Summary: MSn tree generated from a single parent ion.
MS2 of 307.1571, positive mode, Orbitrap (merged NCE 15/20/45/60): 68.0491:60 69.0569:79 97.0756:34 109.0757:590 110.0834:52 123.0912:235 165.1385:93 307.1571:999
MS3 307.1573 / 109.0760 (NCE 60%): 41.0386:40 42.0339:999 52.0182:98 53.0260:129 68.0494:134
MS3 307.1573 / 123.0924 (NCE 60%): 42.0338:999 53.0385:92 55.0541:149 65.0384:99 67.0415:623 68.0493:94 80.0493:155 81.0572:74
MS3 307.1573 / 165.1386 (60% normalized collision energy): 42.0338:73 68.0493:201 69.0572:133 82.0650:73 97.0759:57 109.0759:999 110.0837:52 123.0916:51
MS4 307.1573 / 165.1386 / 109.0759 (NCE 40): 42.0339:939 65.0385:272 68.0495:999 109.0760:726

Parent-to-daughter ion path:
C17H24ClN2O+, minus C11H15ClO gives C6H9N2+
C17H24ClN2O+, minus C10H13ClO gives C7H11N2+
C17H24ClN2O+, minus C7H7ClO gives C10H17N2+, minus C4H8 gives C6H9N2+
1. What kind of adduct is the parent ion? [M+H]+
2. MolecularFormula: C17H23ClN2O
3. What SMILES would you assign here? Cc1ccc(OCCCCCc2c(C)n[nH]c2C)c(Cl)c1
